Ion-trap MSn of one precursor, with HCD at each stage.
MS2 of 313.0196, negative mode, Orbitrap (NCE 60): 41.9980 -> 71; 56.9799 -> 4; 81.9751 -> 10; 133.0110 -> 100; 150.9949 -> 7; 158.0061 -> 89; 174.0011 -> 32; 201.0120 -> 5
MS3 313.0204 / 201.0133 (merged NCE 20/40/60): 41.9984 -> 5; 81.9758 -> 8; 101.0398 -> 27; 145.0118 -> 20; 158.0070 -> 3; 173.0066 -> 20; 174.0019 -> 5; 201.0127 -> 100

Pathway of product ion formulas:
C16H10ClN2OS-, minus C6H5Cl gives C10H5N2OS-
adduct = [M-H]-
formula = C16H11ClN2OS
smiles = O=C(NN=Cc1cccc(Cl)c1)c1csc2ccccc12
